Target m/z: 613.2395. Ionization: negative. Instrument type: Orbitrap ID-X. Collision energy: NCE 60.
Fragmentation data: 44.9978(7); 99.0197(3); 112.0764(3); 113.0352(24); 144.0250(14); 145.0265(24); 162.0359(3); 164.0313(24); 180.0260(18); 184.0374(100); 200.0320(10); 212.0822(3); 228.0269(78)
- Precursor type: [M+HCOO]-
- Neutral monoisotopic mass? 568.2410
- Precursor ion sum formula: C30H32F3N6O5-
- Major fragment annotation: 212.0822 C12H10N3O-; 162.0359 C9H5FNO-; 113.0352 C4H5N2O2-; 112.0764 C6H10NO-
- Note: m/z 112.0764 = C6H10NO-
- Fragment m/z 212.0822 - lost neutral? C18H22F3N3O4
- Which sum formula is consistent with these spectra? C29H31F3N6O3
- Double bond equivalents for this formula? 16
- Class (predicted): Benzoic acids and derivatives
- Functional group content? amide; alcohol; secondary amine; benzene ring; pyridine; pyrrolidine; pyrimidine
- Putative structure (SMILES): FC(F)(F)c1cccc(C(=O)NCC(=O)N2CCC(NC3CCC(O)(c4ccc(-c5ncccn5)cn4)CC3)C2)c1
